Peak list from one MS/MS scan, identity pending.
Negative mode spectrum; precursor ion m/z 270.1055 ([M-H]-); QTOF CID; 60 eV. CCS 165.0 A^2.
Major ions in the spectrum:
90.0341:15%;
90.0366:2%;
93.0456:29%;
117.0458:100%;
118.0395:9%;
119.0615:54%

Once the [M-H]- adduct is accounted for, M = 270.1055 + 1.0073 = 271.1128 Da.
Taking C15H14FN3O from the 21 candidates at 10 ppm (+2.5 ppm error, RDBE 10).
So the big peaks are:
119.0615 C7H7N2-, loss of C8H6FNO
118.0395 C6H4N3-, loss of C9H9FO
117.0458 C7H5N2-, loss of C8H8FNO
93.0456 C5H5N2-, loss of C10H8FNO
90.0341 C6H4N-, loss of C9H9FN2O
For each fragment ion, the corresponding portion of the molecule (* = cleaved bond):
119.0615 *c1cncnc1C1CC1
117.0458 *c1cncnc1C1CC1
Compound: 4-cyclopropyl-N-[(4-fluorophenyl)methyl]pyrimidine-5-carboxamide. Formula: C15H14FN3O. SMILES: C(NC(=O)c1cncnc1C1CC1)c1ccc(F)cc1.
